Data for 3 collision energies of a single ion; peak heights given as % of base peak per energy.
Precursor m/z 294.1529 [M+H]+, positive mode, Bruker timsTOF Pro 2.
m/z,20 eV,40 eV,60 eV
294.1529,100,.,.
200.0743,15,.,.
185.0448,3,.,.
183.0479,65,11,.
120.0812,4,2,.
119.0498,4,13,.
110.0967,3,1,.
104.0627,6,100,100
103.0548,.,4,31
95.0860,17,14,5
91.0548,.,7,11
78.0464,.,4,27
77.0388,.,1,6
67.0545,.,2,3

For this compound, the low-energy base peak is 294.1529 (C16H24NO2S+) and the high-energy base peak is 104.0627 (C8H8+).
FRAGMENTS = 200.0743 C9H14NO2S+, 183.0479 C9H11O2S+, 104.0627 C8H8+, 103.0548 C8H7+, 95.0860 C7H11+, 91.0548 C7H7+, 78.0464 C6H6+
FORMULA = C16H23NO2S
SMILES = CS(=O)(=O)Cc1ccc(CNC2CC3CCC2C3)cc1
